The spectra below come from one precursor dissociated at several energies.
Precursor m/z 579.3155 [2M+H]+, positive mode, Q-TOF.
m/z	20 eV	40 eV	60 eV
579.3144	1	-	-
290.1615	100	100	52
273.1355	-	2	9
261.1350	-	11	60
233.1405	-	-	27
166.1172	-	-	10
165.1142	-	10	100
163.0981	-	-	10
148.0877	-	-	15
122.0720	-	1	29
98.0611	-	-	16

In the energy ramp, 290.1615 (C14H20N5O2+) starts as the base peak and 165.1142 (C8H13N4+) ends as it.
1. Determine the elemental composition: C14H19N5O2
2. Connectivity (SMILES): O=C1CCC(C(=O)N2CCN(c3ncccn3)CC2)CN1
